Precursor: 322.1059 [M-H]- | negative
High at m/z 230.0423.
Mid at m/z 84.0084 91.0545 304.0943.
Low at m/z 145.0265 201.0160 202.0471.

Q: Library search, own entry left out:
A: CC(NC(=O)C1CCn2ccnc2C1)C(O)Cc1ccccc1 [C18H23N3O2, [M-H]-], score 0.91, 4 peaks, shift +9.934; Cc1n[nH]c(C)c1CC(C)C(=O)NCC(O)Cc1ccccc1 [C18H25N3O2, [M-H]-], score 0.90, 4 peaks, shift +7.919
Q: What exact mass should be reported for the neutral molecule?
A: 323.1133
Q: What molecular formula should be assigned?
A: C17H16F3NO2
Q: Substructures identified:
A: amide, alcohol, benzene ring, trifluoromethyl
Q: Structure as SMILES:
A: OC(CNC(=O)c1cccc(C(F)(F)F)c1)Cc1ccccc1
Q: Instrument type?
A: Orbitrap ID-X
Q: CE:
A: NCE 30
